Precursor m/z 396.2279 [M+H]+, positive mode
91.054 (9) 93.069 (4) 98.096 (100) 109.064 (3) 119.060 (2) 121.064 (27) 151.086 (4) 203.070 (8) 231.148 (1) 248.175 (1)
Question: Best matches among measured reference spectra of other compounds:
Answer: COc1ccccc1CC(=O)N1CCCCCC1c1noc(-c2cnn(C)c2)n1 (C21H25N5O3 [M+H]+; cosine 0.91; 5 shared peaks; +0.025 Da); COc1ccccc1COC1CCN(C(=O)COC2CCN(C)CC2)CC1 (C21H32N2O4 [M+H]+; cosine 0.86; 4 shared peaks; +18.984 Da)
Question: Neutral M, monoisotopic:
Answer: 395.2209
Question: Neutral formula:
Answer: C23H29N3O3
Question: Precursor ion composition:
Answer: C23H30N3O3+
Question: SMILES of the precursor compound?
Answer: COc1ccccc1CC(=O)N1CCC(Cn2nc3c(cc2=O)CCCC3)CC1
Question: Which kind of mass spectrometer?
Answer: Orbitrap ID-X
Question: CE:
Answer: NCE 60%
